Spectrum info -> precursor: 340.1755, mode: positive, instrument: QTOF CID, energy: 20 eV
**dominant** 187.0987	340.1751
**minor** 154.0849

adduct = [M+H]+
formula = C16H20F3N5
fragments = 187.0987 C10H11N4+
smiles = Cc1cc(C#N)nc(NC2CC(N3CCC(C(F)(F)F)CC3)C2)n1
name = 6-methyl-2-({3-[4-(trifluoromethyl)piperidin-1-yl]cyclobutyl}amino)pyrimidine-4-carbonitrile
